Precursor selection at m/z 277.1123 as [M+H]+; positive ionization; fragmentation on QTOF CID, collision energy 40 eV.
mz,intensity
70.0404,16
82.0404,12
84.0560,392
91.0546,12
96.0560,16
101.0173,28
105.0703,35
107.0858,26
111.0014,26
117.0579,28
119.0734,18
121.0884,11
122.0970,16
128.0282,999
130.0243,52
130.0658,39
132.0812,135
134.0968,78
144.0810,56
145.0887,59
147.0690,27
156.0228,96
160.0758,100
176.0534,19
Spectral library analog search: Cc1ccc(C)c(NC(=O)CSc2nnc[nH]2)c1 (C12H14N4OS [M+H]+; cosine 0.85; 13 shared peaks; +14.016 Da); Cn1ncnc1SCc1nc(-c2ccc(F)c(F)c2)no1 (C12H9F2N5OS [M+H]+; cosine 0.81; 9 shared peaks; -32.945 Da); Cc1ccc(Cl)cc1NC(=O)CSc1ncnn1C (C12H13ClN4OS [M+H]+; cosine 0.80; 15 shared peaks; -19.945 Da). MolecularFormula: C13H16N4OS. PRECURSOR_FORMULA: C13H17N4OS+. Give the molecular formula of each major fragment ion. 160.0758 C10H10NO+, 156.0228 C5H6N3OS+, 145.0887 C10H11N+, 144.0810 C10H10N+, 134.0968 C9H12N+, 132.0812 C9H10N+, 128.0282 C4H6N3S+, 84.0560 C3H6N3+. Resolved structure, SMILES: Cc1cccc(NC(=O)CSc2ncnn2C)c1C.
